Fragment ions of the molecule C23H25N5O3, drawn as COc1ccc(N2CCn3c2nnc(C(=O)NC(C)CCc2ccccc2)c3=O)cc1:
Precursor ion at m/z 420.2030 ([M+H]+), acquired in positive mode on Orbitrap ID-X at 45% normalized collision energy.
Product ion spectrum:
289.0932[100]  271.0831[6][C13H11N4O3+]  270.0985[4][C13H12N5O2+]  245.1035[4][C12H13N4O2+]  243.0876[10][C12H11N4O2+]  228.0641[3]  215.0927[4][C11H11N4O+]  189.0895[17]  188.0817[28]  162.0786[2]  91.0540[9][C7H7+]
